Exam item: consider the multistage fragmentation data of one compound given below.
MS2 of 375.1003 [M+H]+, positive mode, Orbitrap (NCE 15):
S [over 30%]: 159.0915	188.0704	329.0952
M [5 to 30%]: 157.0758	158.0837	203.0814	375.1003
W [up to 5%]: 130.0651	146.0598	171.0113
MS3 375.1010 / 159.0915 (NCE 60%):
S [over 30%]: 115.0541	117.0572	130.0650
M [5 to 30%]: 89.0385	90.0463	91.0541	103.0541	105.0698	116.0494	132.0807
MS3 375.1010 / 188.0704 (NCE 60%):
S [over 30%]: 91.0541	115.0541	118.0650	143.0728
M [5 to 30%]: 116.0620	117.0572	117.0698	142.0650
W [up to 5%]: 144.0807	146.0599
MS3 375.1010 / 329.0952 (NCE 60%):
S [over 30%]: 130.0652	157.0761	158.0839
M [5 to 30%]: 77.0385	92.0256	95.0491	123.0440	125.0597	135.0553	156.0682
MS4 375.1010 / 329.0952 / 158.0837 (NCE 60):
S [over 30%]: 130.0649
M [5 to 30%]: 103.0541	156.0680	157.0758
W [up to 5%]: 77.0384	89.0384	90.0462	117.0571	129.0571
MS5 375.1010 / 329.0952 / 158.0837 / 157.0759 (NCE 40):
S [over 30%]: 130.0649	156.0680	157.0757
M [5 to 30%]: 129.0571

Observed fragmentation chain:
C18H19N2O5S+, minus C8H8O5S gives C10H11N2+
C18H19N2O5S+, minus C7H9NO3S gives C11H10NO2+
C18H19N2O5S+, minus CH2O2 gives C17H17N2O3S+, minus C7H7O3S gives C10H10N2+, minus H gives C10H9N2+
FORMULA: C18H18N2O5S
SMILES: [nH]1cc(CC(NS(=O)(=O)c2ccc(OC)cc2)C(=O)O)c2ccccc12
